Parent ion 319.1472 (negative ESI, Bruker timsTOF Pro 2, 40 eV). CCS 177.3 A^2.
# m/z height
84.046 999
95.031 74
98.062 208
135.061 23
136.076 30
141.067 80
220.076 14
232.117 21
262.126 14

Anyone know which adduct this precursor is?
[M-H]-
neutral_monoisotopic_mass:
320.1536
Write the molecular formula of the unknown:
C17H21FN2O3
Total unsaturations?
8
Resolved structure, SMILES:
CNC(=O)C1(C(=O)NCC2CCOC2c2ccc(F)cc2)CC1
